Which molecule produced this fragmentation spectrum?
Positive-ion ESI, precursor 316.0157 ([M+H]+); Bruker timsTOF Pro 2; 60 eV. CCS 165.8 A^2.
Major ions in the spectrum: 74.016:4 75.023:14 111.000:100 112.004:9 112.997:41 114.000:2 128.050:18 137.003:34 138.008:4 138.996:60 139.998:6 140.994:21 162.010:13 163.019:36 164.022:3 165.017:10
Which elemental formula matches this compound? C11H10ClN3O4S. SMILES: NC(=O)CS(=O)(=O)Cc1noc(-c2ccc(Cl)cc2)n1.
